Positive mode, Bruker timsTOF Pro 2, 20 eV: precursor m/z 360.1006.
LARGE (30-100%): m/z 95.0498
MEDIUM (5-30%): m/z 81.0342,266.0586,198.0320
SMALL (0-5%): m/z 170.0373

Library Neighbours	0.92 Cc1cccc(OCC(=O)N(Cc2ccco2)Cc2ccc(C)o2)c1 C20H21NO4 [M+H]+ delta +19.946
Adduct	[M+H]+
Formula	C19H18ClNO4
Smiles	Cc1ccc(CN(Cc2ccco2)C(=O)COc2ccccc2Cl)o1
